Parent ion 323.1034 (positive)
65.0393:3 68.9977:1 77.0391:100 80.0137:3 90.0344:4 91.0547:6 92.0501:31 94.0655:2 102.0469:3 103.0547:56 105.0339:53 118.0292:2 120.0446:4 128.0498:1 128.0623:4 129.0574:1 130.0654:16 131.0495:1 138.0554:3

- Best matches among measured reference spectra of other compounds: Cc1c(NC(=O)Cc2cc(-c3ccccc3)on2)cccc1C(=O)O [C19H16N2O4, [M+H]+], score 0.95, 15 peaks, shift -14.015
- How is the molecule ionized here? [M+H]+
- Possible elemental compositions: C18H14N2O4 (+2.4 ppm), C9H21Cl2FN4O3 (-4.2 ppm), C15H18ClF3O2 (+4.3 ppm), C9H19N6O3PS (-4.9 ppm), C10H21F2O7P (-9.8 ppm); 72 CHNOPSFCl formulas within 10 ppm
- Which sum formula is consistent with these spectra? C18H14N2O4
- Precursor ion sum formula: C18H15N2O4+
- Key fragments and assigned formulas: 130.0654 C9H8N+, 120.0446 C7H6NO+, 105.0339 C7H5O+, 92.0501 C6H6N+, 90.0344 C6H4N+, 77.0391 C6H5+
- Proposed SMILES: O=C(Cc1cc(-c2ccccc2)on1)Nc1cccc(C(=O)O)c1
- Instrument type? Bruker timsTOF Pro 2
- CE: 60 eV
- Collision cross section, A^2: 181.5
